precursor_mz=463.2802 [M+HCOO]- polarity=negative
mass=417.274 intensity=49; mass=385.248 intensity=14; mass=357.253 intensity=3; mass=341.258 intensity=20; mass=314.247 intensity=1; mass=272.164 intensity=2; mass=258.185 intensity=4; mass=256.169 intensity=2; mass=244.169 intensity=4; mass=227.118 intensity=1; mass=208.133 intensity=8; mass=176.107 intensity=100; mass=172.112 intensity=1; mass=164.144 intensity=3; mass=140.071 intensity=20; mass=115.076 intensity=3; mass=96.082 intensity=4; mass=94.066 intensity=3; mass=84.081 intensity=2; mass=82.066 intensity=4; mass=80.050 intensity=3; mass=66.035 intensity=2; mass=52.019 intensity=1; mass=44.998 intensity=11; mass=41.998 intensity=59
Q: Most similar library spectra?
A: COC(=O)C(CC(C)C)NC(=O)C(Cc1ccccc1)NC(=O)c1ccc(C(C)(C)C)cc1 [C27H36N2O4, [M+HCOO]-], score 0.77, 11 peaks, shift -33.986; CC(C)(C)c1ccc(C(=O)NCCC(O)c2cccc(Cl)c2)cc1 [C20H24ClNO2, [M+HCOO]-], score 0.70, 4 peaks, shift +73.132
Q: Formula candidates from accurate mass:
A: C25H39FN2S (+0.5 ppm), C19H39ClN6O2 (-0.7 ppm), C24H38N2O4 (-2.8 ppm), C27H40ClF (+4.2 ppm); 17 CHNOPSFCl formulas within 5 ppm
Q: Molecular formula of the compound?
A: C24H38N2O4
Q: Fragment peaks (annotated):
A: 417.274 C24H37N2O4-; 176.107 C11H14NO-; 41.998 CNO-
Q: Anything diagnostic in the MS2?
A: 41.998 = cyanate
Q: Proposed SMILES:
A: COC(=O)C(CC(C)C)NC(=O)C(CC(C)C)NC(=O)c1ccc(C(C)(C)C)cc1
Q: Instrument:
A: Orbitrap ID-X, MSn scans merged into one pseudo-MS2
Q: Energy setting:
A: stepped or merged NCE 15/20/40/60
